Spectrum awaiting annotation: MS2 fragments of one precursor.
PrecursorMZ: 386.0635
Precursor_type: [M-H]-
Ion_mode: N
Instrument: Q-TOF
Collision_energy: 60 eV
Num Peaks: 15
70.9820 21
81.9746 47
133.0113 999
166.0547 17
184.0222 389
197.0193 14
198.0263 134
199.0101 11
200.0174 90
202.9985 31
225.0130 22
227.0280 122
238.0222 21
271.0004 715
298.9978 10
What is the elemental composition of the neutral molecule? C18H17N3O3S2
Annotated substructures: amide, phenol, thioether, benzene ring, morpholine, thiophene, pyrimidine
What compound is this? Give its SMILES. O=C(CSc1nc(O)c2c(-c3ccccc3)csc2n1)N1CCOCC1
State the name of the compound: 2-({4-hydroxy-5-phenylthieno[2,3-d]pyrimidin-2-yl}sulfanyl)-1-(morpholin-4-yl)ethan-1-one
